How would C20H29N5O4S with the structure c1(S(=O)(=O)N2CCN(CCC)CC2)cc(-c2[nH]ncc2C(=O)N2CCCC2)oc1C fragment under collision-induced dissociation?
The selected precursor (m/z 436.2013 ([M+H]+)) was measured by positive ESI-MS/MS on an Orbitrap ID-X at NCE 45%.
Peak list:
- Tall [>30%]: 99.0913 [C5H11N2+],72.0805 [C4H10N+],127.1228 [C7H15N2+]
- Medium [5-30%]: 126.1149 [C7H14N2+],125.1074 [C7H13N2+]
